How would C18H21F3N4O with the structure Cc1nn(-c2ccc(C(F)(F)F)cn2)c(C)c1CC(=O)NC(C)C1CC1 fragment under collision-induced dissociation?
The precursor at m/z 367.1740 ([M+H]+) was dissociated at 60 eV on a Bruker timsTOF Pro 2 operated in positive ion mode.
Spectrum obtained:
{"ions": [[126.016,8,"C6H2F2N+"],[144.069,12],[146.022,76,"C6H3F3N+"],[168.069,13],[170.072,6],[184.088,9],[187.048,23],[199.048,28],[211.053,7],[212.058,10],[213.064,91],[217.058,7],[227.080,35],[237.064,46,"C12H8F3N2+"],[238.063,20],[254.090,100,"C12H11F3N3+"]]}
Ion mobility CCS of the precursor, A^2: 192.3
